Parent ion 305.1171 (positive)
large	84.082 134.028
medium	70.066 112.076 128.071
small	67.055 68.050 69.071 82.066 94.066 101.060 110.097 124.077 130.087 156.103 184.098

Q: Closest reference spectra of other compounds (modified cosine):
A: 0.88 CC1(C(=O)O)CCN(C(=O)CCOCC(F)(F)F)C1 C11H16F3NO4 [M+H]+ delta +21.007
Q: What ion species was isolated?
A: [M+H]+
Q: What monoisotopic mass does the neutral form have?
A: 304.1093
Q: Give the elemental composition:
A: C12H20N2O5S
Q: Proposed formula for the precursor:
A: C12H21N2O5S+
Q: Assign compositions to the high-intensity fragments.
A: 134.028 C4H8NO2S+, 130.087 C6H12NO2+, 128.071 C6H10NO2+, 112.076 C6H10NO+, 84.082 C5H10N+, 82.066 C5H8N+, 70.066 C4H8N+
Q: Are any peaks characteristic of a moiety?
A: 84.082 = tetrahydropyridinium (piperidine type)
Q: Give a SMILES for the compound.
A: O=C(O)C1CCCN(C(=O)CCN2CCCS2(=O)=O)C1
Q: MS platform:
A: Bruker timsTOF Pro 2
Q: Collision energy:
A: 60 eV
Q: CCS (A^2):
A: 163.4
